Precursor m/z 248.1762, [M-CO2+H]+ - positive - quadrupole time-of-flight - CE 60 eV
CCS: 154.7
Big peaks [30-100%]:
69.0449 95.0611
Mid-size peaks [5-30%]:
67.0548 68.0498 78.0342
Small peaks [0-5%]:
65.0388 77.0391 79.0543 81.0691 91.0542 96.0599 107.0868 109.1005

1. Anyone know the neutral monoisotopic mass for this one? 291.1583
2. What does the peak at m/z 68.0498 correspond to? C4H6N+
3. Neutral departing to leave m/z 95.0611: C9H15NO
4. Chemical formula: C15H21N3O3
5. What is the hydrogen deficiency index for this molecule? 7
6. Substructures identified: amide; pyrazole
7. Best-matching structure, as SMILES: O=C(C=C1CCCCC1)NC1COCC1Oc1cn[nH]c1
